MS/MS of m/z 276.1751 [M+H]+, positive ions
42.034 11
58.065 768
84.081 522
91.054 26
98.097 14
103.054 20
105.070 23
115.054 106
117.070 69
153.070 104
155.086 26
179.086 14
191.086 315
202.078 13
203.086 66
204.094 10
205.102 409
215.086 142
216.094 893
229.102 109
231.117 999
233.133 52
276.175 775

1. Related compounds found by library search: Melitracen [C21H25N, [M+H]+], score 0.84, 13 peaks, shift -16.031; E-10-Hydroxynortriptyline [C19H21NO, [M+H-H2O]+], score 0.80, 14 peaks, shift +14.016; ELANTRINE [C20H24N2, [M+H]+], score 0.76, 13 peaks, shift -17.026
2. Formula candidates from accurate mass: C7H20F3N7O (-1.2 ppm), C20H21N (+1.5 ppm), C17H22FNO (-2.6 ppm), C10H19F2N7 (+3.0 ppm), C12H25N3O2S (+3.9 ppm); 6 CHNOPSFCl formulas within 5 ppm
3. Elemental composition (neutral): C20H21N
4. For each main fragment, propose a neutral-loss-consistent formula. 231.117 C18H15+; 216.094 C17H12+; 58.065 C3H8N+
5. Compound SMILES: C(C=C1c2ccccc2C=Cc2ccccc21)CN(C)C
6. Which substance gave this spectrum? cyclobenzaprine
7. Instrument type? Orbitrap ID-X
8. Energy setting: NCE 30%
